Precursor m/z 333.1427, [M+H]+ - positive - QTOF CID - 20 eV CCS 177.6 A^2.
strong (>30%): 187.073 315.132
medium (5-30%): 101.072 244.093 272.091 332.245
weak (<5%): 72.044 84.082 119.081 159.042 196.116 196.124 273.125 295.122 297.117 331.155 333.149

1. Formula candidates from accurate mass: C15H19F3N2O3 (+1.9 ppm), C12H21ClN6O3 (-2.8 ppm), C13H24N4O2S2 (+4.1 ppm), C13H27F2O3PS (-9.7 ppm); 60 CHNOPSFCl formulas within 10 ppm
2. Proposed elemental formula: C15H19F3N2O3
3. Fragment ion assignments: 315.132 C15H18F3N2O2+; 272.091 C13H13F3NO2+; 187.073 C10H10F3+
4. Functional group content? amide, alcohol, benzene ring, trifluoromethyl
5. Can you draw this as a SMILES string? CC(C)(C(=O)NCC(=O)NCCO)c1cccc(C(F)(F)F)c1
6. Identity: N-{[(2-hydroxyethyl)carbamoyl]methyl}-2-methyl-2-[3-(trifluoromethyl)phenyl]propanamide
